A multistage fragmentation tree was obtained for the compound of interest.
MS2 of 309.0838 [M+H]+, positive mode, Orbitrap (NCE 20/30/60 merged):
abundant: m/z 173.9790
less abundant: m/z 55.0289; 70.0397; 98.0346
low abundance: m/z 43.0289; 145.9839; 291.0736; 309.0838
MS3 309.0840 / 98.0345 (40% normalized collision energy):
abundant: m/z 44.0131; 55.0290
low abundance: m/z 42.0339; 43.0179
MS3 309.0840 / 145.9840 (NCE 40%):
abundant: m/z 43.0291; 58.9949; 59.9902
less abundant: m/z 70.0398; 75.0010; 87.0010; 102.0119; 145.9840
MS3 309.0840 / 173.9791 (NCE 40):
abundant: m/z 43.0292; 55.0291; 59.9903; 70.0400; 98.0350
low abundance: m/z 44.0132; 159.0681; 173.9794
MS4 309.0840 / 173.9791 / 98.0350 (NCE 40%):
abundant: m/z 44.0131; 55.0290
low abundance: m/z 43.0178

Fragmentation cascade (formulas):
C13H17N4OS2+, minus C10H13NO gives C3H4N3S2+
C13H17N4OS2+, minus C9H13N gives C4H4N3OS2+
formula	C13H16N4OS2
smiles	CCc1cccc(C)c1NC(=O)CSc1nnc(N)s1
